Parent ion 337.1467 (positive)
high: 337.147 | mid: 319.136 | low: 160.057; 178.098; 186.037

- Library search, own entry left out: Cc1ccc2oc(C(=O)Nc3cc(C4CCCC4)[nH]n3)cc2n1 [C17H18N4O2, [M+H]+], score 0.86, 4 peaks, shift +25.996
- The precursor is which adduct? [M+H]+
- What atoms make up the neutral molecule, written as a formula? C16H18F2N4O2
- Product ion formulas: 319.136 C16H17F2N4O+
- Give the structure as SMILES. O=C(Nc1cc(C2CCCC2)[nH]n1)c1ccc(OCC(F)F)nc1
- MS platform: Orbitrap ID-X
- CE: NCE 20
